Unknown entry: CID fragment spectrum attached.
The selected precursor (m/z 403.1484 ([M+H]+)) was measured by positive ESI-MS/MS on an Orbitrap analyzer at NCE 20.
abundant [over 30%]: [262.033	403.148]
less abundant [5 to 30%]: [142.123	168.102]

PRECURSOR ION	C21H24FN2O3S+
FORMULA	C21H23FN2O3S
RDBE	11
GROUPS	amide; benzene ring; thiophene; aryl fluoride
SMILES	Cc1cc(NC(=O)c2cccc(F)c2)sc1C(=O)N1CC(C2CCOCC2)C1
